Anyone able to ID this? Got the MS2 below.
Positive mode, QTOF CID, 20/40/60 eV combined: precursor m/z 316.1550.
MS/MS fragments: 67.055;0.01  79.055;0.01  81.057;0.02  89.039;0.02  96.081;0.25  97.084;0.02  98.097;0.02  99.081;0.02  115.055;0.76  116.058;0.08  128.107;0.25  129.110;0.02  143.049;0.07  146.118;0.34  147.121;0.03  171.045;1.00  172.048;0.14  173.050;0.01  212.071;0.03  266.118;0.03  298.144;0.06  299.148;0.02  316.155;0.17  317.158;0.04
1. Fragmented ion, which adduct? [M+H]+
2. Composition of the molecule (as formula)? C18H21NO4
3. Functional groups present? amide; phenol; alcohol; methoxy; benzene ring; piperidine
4. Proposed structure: COCC1(O)CCN(C(=O)c2cc3ccccc3cc2O)CC1
